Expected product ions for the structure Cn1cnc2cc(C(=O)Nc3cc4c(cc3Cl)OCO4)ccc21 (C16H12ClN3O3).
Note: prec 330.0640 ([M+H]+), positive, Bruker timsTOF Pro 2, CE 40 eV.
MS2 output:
mz,intensity,formula
137.0238,100,
132.0683,46,C8H8N2+
107.0130,19,C6H3O2+
159.0559,18,C9H7N2O+
236.0821,18,C14H10N3O+
264.0765,16,C15H10N3O2+
131.0609,10,C8H7N2+
208.0874,10,
330.0644,8,C16H13ClN3O3+
79.0178,7,
